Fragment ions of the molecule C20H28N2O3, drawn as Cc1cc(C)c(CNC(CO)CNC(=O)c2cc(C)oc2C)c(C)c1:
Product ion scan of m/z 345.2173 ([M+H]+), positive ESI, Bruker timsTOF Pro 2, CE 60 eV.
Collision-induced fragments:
Large (above 30% of base peak): 105.0702 [C8H9+]; 133.1014 [C10H13+]. Medium (5-30%): 77.0393 [C6H5+]; 79.0548 [C6H7+]; 91.0549 [C7H7+]; 93.0703; 115.0548 [C9H7+]; 117.0704 [C9H9+]; 118.0778 [C9H10+]; 131.0859 [C10H11+]. Small (below 5%): 103.0546 [C8H7+].
Ion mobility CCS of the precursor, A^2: 190.1
